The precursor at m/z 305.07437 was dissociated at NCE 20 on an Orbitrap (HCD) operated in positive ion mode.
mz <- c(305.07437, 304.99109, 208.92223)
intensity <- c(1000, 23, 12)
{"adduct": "[M+H]+", "candidate_formulas": "C18H12N2OS (+0.2 ppm), C10H14ClFN6S (-0.7 ppm), C16H14FO3P (+2.1 ppm), C12H15Cl2FN4 (+4.3 ppm); 30 CHNOPSFCl formulas within 5 ppm", "formula": "C18H12N2OS", "precursor_ion": "C18H13N2OS+"}
